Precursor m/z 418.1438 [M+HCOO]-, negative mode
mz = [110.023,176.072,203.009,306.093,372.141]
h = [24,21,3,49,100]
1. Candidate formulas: C17H25FNO5P (+0.4 ppm), C19H23N3O3S (-1.1 ppm), C14H24ClN7OS (+1.2 ppm); 87 CHNOPSFCl formulas within 10 ppm
2. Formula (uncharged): C19H23N3O3S
3. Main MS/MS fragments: 372.141 C19H22N3O3S-, 306.093 C14H16N3O3S-, 176.072 C10H10NO2-, 110.023 C5H4NO2-
4. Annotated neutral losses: CH2O2 (formic acid from the adduct) to 372.141
5. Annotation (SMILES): Cc1nc(C(C)(C)NC(=O)CN2C(=O)C3C4C=CC(C4)C3C2=O)sc1C
6. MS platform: Bruker timsTOF Pro 2
7. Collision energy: stepped 20/40 eV
8. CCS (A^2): 203.3
